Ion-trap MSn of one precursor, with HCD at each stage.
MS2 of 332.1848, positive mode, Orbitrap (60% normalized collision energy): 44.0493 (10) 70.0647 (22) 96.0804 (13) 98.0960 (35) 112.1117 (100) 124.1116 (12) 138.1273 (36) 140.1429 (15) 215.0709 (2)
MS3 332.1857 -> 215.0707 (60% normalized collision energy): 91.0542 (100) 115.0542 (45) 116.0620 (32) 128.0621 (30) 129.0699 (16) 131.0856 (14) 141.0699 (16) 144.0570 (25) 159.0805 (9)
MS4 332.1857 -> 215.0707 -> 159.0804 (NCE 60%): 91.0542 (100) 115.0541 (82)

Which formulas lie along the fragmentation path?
C19H26NO4+ -(C6H15NO)-> C13H11O3+ -(C2O2)-> C11H11O+
- What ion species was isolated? [M+H]+
- Determine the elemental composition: C19H25NO4
- Annotation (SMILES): Cc1cc(=O)oc2cc(OCC(O)CN3CCC(C)CC3)ccc12
- Name: 7-[2-hydroxy-3-(4-methyl-1-piperidinyl)propoxy]-4-methyl-2H-chromen-2-one
